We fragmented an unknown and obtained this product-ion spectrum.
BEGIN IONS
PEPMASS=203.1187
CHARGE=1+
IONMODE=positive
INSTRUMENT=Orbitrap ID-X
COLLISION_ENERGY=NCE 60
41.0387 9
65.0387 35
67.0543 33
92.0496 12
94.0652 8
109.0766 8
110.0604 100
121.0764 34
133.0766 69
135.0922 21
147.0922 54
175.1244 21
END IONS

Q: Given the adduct [M+H-H2O]+, what is the neutral mass? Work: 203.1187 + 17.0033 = 220.1220 Da.
Exam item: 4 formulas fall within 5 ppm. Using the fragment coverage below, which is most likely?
C9H17FN2O3 -1.5 ppm, 53%
C12H16N2O2 +3.7 ppm, 95%
C10H21O3P -3.8 ppm, 19%
C11H21ClO2 -4.6 ppm, 10%
The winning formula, C12H16N2O2, shows a +3.7 ppm deviation and RDBE 6.
Main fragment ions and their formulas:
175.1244 C11H15N2+, loss of carbon monoxide (CO)
147.0922 C9H11N2+, loss of C3H4O
135.0922 C8H11N2+, loss of C4H4O
133.0766 C8H9N2+, loss of C4H6O
121.0764 C7H9N2+, loss of C5H6O
110.0604 C6H8NO+, loss of C6H7N
92.0496 C6H6N+, loss of C6H9NO
67.0543 C5H7+, loss of C7H8N2O
65.0387 C5H5+, loss of C7H10N2O
Rough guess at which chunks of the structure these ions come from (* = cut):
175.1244 *C1CCCN(c2ccc(C)cn2)C1
110.0604 *C(=O)C1CCCN(*)C1
92.0496 *c1ccc(C)cn1
The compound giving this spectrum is 1-(5-METHYLPYRIDIN-2-YL)PIPERIDINE-3-CARBOXYLIC ACID, C12H16N2O2, SMILES Cc1ccc(N2CCCC(C(=O)O)C2)nc1.
